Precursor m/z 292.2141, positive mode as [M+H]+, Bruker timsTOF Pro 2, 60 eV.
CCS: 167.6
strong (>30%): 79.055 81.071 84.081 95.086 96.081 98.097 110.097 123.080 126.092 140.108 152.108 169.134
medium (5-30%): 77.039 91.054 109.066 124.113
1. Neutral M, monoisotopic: 291.2059
2. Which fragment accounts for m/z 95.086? C7H11+
3. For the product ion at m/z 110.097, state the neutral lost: C8H14N4O
4. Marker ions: 84.081 = tetrahydropyridinium (piperidine type)
5. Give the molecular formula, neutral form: C15H25N5O
6. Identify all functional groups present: amide, tertiary amine, piperidine
7. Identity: 3-[1-({5H,6H,7H,8H-[1,2,4]triazolo[4,3-a]pyridin-3-yl}methyl)piperidin-3-yl]propanamide
8. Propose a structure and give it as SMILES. NC(=O)CCC1CCCN(Cc2nnc3n2CCCC3)C1
